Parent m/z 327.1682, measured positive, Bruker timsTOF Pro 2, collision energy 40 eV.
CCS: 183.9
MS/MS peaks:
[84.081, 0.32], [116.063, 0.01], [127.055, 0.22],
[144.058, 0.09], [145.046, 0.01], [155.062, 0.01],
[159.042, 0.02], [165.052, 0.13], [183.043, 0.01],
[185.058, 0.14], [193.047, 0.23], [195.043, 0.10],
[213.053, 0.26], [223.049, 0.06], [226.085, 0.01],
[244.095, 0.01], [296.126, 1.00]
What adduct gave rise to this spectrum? [M+H]+
Monoisotopic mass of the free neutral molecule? 326.1606
Which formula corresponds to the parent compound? C17H21F3N2O
How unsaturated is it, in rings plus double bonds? 7
Which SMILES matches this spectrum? CNCC1CCCN1C(=O)C1CC1c1ccc(C(F)(F)F)cc1
So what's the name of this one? methyl[(1-{2-[4-(trifluoromethyl)phenyl]cyclopropanecarbonyl}pyrrolidin-2-yl)methyl]amine
